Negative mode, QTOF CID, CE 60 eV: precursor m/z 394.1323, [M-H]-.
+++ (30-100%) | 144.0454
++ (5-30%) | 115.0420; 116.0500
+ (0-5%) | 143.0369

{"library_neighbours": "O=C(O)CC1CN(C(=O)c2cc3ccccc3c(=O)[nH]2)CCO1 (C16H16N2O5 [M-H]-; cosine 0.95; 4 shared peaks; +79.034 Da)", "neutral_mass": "395.1401", "candidate_formulas": "C21H22N3O3P (-0.8 ppm), C22H22ClN3O2 (-1.2 ppm), C9H21ClF3N9O3 (-3.1 ppm); 126 CHNOPSFCl formulas within 10 ppm", "formula": "C22H22ClN3O2", "fragments": "144.0454 C9H6NO-, 116.0500 C8H6N-, 115.0420 C8H5N-", "smiles": "O=c1[nH]c(C(=O)NCC(c2ccccc2Cl)N2CCCC2)cc2ccccc12"}
